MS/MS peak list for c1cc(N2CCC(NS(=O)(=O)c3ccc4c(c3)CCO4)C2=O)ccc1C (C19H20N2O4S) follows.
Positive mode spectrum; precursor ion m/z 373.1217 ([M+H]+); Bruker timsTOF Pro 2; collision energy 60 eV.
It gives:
above 30% of base peak	119.0497, 91.0548, 135.0448
5-30%	167.0169, 107.0499, 77.0395
below 5%	120.0816, 65.0397
CCS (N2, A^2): 191.1
